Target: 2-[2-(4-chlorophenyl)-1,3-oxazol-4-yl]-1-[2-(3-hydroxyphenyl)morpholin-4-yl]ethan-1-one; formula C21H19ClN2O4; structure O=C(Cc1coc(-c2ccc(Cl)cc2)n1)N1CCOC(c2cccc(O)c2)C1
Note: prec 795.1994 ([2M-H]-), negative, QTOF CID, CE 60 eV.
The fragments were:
s [above 30% of base peak]:
397.096 [C21H18ClN2O4-]
m [5-30%]:
135.046 [C8H7O2-],178.088 [C10H12NO2-],192.022 [C10H7ClNO-],218.001 [C11H5ClNO2-],236.014
w [below 5%]:
107.052 [C7H7O-],121.030 [C7H5O2-],148.076 [C9H10NO-]
Collision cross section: 263.4
